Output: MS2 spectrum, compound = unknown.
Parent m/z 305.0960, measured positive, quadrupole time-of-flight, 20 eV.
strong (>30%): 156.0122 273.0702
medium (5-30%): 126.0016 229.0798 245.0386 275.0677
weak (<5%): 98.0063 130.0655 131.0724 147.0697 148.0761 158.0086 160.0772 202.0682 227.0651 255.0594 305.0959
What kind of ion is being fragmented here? [M+H]+
Elemental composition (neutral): C15H16N2O3S
rdbe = 9
Functional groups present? amide, phenol, methoxy, benzene ring, thiazole
Best-matching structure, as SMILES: c12c(O)cccc1CCCN2C(=O)c1scnc1COC
